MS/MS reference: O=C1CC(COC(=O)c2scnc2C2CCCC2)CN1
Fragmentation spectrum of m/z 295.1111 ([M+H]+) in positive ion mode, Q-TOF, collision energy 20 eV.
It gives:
```text
mz:162.0378 ab:0.029 <C9H8NS+>;
mz:180.0484 ab:1.000 <C9H10NOS+>;
mz:182.0445 ab:0.054;
mz:198.0589 ab:0.098 <C9H12NO2S+>;
mz:295.1114 ab:0.846 <C14H19N2O3S+>
```
